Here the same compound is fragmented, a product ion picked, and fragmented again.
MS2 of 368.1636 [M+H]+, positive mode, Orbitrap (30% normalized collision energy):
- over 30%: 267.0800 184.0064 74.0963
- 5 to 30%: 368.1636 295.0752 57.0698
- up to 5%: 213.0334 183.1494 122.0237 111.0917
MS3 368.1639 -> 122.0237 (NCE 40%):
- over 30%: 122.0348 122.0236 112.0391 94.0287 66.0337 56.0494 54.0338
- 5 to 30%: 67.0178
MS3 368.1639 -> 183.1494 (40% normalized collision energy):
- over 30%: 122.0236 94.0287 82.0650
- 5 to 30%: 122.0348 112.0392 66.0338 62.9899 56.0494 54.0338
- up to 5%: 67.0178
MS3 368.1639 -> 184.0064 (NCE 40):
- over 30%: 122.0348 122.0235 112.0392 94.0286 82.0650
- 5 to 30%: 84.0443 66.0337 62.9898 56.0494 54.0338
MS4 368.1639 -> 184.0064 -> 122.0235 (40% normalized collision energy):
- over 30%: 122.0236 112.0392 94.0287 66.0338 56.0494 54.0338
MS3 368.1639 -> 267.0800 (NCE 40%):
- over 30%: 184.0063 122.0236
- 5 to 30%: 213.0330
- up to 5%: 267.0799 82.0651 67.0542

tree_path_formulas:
C17H26N3O4S+ -(C7H7NO3S)-> C10H19N2O+
C17H26N3O4S+ -(C10H20N2O)-> C7H6NO3S+ -(CH2OS)-> C6H4NO2+
C17H26N3O4S+ -(C5H11NO)-> C12H15N2O3S+
Based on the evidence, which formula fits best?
C17H25N3O4S
Structure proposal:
CC(C)CNC(=O)C1CCN(C(=O)c2ccc(S(C)(=O)=O)nc2)CC1
